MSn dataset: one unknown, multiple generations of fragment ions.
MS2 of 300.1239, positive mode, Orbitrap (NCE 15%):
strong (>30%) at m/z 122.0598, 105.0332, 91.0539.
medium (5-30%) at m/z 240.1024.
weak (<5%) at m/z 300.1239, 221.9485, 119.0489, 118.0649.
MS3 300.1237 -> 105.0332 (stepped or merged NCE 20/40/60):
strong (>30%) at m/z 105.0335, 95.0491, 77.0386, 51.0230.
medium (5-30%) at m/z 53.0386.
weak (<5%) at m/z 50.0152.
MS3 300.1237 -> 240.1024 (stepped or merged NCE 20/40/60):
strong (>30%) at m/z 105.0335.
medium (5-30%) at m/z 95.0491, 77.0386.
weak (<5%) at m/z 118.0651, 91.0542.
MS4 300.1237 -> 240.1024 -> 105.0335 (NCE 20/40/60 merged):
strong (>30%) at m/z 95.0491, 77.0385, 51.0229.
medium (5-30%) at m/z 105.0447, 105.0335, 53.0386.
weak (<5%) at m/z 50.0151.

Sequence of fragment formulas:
C17H18NO4+ -(C10H13NO3)-> C7H5O+
C17H18NO4+ -(C2H4O2)-> C15H14NO2+ -(C8H9NO)-> C7H5O+
Q: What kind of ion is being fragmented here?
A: [M+H]+
Q: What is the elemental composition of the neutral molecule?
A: C17H17NO4
Q: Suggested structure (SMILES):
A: COC(=O)C(O)C(NC(=O)c1ccccc1)c1ccccc1
